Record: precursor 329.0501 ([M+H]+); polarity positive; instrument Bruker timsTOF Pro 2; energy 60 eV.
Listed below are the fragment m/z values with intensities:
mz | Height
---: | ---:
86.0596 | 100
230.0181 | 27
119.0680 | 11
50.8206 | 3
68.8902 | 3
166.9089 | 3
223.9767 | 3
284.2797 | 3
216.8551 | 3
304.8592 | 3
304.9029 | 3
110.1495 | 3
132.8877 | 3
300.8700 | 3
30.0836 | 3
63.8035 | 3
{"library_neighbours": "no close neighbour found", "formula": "C13H17BrN2O3", "fragments": "86.0596 C4H8NO+", "smiles": "N(CC(=O)NCC(C)Oc1ccccc1Br)C(C)=O"}
